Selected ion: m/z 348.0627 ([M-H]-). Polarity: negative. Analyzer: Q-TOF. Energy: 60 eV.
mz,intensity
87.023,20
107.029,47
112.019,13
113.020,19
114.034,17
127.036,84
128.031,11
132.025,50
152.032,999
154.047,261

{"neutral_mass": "349.0697", "precursor_ion": "C16H12F2N3O2S-", "fragments": "154.047 C8H6F2N-; 152.032 C8H4F2N-; 127.036 C7H5F2-", "formula": "C16H13F2N3O2S", "rdbe": "11", "groups": "amide; benzene ring; thiazole; aryl fluoride", "smiles": "O=C(Nc1nc(C2CC2)cs1)C(=O)N1CCc2c(F)cc(F)cc21"}
